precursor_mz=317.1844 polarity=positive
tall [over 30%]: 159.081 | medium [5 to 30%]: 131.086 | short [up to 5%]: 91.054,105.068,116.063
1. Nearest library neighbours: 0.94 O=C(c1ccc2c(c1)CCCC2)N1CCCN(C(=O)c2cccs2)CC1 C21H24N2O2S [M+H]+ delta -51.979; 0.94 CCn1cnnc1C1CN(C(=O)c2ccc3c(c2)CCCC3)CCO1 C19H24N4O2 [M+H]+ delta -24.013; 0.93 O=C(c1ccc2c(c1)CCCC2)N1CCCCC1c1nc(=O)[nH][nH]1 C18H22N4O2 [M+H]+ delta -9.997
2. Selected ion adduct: [M+H]+
3. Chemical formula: C18H24N2O3
4. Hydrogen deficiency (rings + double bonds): 8
5. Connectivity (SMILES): COCC1(C(N)=O)CCCN1C(=O)c1ccc2c(c1)CCCC2
6. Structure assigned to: 2-(methoxymethyl)-1-(5,6,7,8-tetrahydronaphthalene-2-carbonyl)pyrrolidine-2-carboxamide
7. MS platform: Bruker timsTOF Pro 2
8. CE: 40 eV
9. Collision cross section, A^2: 177.9
